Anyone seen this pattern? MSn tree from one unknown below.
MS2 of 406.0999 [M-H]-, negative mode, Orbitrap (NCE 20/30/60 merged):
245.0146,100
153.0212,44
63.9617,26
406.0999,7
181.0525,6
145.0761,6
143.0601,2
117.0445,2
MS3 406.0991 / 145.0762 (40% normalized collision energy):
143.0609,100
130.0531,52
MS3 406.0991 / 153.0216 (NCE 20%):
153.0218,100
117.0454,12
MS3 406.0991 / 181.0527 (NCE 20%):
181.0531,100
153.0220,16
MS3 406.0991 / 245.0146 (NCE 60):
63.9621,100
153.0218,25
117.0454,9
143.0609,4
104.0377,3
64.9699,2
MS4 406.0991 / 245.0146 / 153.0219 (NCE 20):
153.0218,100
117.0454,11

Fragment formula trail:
C19H21ClN3O3S-, minus C10H12ClNO3S gives C9H9N2-
C19H21ClN3O3S-, minus C12H15NO3S gives C7H6ClN2-
C19H21ClN3O3S-, minus C10H11NO gives C9H10ClN2O2S-, minus C2H4O2S gives C7H6ClN2-
Formula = C19H22ClN3O3S
Smiles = O=C(NCCCc1ccccc1)Nc1ccc(Cl)c(N2CCCS2(=O)=O)c1
